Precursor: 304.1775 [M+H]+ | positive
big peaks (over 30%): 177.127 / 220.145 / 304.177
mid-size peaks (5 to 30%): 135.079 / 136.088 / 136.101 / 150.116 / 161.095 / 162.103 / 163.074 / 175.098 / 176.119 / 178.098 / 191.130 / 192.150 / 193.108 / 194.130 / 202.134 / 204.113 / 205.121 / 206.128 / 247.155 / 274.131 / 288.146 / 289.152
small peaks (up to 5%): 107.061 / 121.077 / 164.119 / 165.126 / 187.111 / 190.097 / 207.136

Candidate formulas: C15H21N5O2 (+2.3 ppm), C14H26ClN3O2 (-3.7 ppm), C15H29NOS2 (+3.8 ppm), C9H23F2N5O4 (-5.2 ppm), C10H21F4N5O (+6.6 ppm); 14 CHNOPSFCl formulas within 10 ppm. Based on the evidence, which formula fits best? C15H21N5O2. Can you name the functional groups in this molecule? alcohol; pyrrolidine; pyrimidine. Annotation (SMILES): Cc1noc(C2CC(O)CN2c2ccnc(C(C)(C)C)n2)n1. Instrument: Bruker timsTOF Pro 2. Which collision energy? 40 eV. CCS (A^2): 171.7.
